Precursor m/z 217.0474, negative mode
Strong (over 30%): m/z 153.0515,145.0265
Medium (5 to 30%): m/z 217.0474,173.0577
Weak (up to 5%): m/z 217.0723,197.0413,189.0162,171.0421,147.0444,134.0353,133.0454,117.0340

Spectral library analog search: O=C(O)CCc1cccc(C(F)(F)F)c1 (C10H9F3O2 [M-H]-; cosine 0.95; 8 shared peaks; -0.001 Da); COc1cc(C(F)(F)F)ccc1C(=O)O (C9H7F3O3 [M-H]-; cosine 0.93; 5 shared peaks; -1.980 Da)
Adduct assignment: [M-H]-
Give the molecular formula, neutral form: C10H9F3O2
Q: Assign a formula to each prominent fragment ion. 173.0577 C9H8F3-, 153.0515 C9H7F2-, 145.0265 C7H4F3-, 133.0454 C9H6F-
Can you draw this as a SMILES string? O=C(O)CCc1ccc(C(F)(F)F)cc1
Instrument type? Orbitrap ID-X
CE: 30% (normalized)
